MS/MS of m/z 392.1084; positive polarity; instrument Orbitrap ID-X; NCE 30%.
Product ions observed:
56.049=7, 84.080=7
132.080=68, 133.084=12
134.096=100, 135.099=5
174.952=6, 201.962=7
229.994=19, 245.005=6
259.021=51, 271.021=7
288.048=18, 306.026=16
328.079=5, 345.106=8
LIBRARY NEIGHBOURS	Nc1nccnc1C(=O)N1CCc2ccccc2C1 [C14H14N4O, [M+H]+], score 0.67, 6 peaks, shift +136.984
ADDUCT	[M+H]+
NEUTRAL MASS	391.1024
FORMULA	C18H21N3O3S2
FRAGMENTS	306.026 C14H12NO3S2+; 259.021 C9H11N2O3S2+; 229.994 C8H8NO3S2+; 134.096 C9H12N+; 132.080 C9H10N+
